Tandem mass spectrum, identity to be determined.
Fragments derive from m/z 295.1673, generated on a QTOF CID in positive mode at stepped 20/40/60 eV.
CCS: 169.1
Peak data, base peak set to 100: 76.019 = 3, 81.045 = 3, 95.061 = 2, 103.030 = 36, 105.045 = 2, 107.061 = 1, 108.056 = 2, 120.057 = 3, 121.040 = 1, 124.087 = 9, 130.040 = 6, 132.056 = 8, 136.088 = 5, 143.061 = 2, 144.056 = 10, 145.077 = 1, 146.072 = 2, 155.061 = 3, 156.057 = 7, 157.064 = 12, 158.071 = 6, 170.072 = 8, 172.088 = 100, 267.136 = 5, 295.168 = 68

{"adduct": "[M+H]+", "neutral_mass": "294.1593", "precursor_ion": "C16H19N6+", "fragments": "172.088 C10H10N3+, 157.064 C9H7N3+, 103.030 C6H3N2+", "formula": "C16H18N6", "rdbe": "11", "groups": "tertiary amine; nitrile; pyridine; pyrrolidine; pyrimidine", "smiles": "CN(Cc1ncccn1)C1CCN(c2ccc(C#N)cn2)C1"}
